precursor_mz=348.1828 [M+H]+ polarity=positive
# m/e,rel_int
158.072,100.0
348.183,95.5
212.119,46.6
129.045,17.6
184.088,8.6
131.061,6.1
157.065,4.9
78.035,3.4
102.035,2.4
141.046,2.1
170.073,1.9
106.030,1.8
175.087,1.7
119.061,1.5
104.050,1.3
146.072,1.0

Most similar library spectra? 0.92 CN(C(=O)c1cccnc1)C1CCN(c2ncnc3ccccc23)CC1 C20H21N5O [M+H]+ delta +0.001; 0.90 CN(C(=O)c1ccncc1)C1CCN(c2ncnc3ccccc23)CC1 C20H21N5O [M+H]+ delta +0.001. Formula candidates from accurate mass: C20H21N5O (+2.6 ppm), C14H28F3NO3S (+3.8 ppm), C17H25N5OS (-7.1 ppm), C13H28ClF2N3O3 (-9.2 ppm); 38 CHNOPSFCl formulas within 10 ppm. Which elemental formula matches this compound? C20H21N5O. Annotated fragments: 212.119 C13H14N3+, 184.088 C11H10N3+, 158.072 C9H8N3+, 131.061 C8H7N2+, 129.045 C8H5N2+. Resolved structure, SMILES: CN(C(=O)c1ccccn1)C1CCN(c2ncnc3ccccc23)CC1. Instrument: Bruker timsTOF Pro 2. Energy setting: 20/40/60 eV combined. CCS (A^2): 185.0.
